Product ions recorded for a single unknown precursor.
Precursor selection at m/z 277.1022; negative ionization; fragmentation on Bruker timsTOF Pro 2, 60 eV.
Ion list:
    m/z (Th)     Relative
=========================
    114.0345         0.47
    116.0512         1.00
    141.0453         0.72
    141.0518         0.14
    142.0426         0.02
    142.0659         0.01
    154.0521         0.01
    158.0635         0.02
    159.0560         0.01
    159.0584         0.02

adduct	[M-H]-
formula	C14H18N2O2S
smiles	CSC(CO)C(C)NC(=O)c1cccc2cc[nH]c12
